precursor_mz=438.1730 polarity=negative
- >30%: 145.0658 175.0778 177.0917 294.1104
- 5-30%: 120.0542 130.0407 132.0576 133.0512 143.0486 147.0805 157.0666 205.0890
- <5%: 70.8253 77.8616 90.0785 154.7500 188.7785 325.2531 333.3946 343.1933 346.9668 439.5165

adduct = [M+HCOO]-
candidate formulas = C21H25F2NO4 (-0.9 ppm), C18H32ClNO4S (+1.9 ppm), C19H24F5NO2 (+5.3 ppm); 86 CHNOPSFCl formulas within 10 ppm
formula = C21H25F2NO4
precursor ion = C22H26F2NO6-
fragments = 177.0917 C11H13O2-, 145.0658 C10H9O-, 130.0407 C9H6O-
smiles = O=C(NCC1(c2ccc3c(c2)OCO3)CCOCC1)C1CCCC2C1C2(F)F
name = N-{[4-(1,3-dioxaindan-5-yl)oxan-4-yl]methyl}-7,7-difluorobicyclo[4.1.0]heptane-2-carboxamide
instrument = Bruker timsTOF Pro 2
collision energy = 60 eV
ccs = 198.8
